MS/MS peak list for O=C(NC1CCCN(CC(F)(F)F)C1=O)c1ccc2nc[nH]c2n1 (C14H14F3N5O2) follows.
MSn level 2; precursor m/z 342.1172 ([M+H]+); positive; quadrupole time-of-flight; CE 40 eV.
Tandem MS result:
masses <- c(110.022, 112.037, 118.040, 145.051, 146.036, 152.069, 160.057, 180.064)
heights <- c(6, 7, 100, 24, 22, 90, 3, 10)
Collision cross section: 174.9
